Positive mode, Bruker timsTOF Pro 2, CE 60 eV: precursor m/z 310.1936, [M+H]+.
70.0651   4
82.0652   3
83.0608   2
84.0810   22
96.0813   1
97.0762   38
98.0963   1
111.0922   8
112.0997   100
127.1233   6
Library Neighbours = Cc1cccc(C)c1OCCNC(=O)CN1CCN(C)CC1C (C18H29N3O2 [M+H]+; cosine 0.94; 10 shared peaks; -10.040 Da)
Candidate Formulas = C18H28ClNO (+1.2 ppm), C16H24FN3O2 (+3.5 ppm), C19H23N3O (+7.2 ppm); 17 CHNOPSFCl formulas within 10 ppm
Formula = C16H24FN3O2
Fragments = 112.0997 C6H12N2+, 97.0762 C5H9N2+, 84.0810 C5H10N+
Smiles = CC1CN(C)CCN1CC(=O)NCCOc1cccc(F)c1
Name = 2-(2,4-dimethylpiperazin-1-yl)-N-[2-(3-fluorophenoxy)ethyl]acetamide
